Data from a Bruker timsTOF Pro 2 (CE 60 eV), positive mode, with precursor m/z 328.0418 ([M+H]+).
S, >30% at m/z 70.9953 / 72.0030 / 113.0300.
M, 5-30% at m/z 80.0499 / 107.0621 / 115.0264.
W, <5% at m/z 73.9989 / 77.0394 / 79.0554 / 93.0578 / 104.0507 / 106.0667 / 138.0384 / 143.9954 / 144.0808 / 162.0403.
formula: C12H13N3O4S2
smiles: Cc1nc(C)c(S(=O)(=O)Nc2cccc([N+](=O)[O-])c2C)s1
